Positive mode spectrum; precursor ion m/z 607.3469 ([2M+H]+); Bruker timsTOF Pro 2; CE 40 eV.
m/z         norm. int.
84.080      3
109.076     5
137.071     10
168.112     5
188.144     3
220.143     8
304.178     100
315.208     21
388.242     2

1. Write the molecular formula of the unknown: C15H21N5O2
2. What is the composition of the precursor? C30H43N10O4+
3. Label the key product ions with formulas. 304.178 C15H22N5O2+, 220.143 C12H18N3O+, 137.071 C7H9N2O+
4. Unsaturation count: 8
5. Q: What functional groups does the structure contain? amide, pyrazole
6. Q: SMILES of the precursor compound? Cn1ncc(CC(=O)NC2CCCC2Oc2cn[nH]c2)c1C
